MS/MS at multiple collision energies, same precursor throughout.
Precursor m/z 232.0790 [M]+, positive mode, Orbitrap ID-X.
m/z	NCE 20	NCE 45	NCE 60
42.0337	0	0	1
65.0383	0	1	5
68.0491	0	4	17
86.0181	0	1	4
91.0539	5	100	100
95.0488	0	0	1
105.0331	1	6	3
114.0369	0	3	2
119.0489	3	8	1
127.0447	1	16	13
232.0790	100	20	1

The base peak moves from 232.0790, C13H14NOS+, at the lowest energy to 91.0539, C7H7+, at the highest.
FRAGMENTS: 127.0447 C6H9NS+, 91.0539 C7H7+
FORMULA: C13H14NOS+
SMILES: Cc1sc[n+](CC(=O)c2ccccc2)c1C
NAME: Alagebrium
